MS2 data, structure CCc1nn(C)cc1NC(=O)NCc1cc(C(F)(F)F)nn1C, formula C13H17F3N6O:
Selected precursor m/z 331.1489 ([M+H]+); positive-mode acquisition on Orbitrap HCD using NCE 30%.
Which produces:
152.0817 100 C7H10N3O+
163.0477 5 C6H6F3N2+
331.1484 5 C13H18F3N6O+
113.0708 4
174.0913 3
